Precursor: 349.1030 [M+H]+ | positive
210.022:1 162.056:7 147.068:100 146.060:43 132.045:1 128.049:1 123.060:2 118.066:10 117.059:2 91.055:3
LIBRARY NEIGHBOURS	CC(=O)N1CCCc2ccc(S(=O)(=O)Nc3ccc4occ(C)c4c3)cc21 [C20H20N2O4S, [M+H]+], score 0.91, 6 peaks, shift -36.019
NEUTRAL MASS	348.0944
FORMULA	C17H17FN2O3S
FRAGMENTS	147.068 C9H9NO+, 146.060 C9H8NO+, 118.066 C8H8N+
SMILES	CN1C(=O)Cc2cc(S(=O)(=O)NCCc3ccc(F)cc3)ccc21
INSTRUMENT	Bruker timsTOF Pro 2
COLLISION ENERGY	40 eV
CCS	174.9
